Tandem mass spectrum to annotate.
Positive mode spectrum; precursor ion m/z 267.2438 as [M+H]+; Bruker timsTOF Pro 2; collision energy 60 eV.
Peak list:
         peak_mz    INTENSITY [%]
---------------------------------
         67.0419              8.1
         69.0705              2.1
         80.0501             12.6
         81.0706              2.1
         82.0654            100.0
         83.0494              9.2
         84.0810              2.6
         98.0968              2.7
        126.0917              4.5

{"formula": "C16H30N2O", "smiles": "O=C(CC1CCNCC1)NCC1CCCCCCC1"}
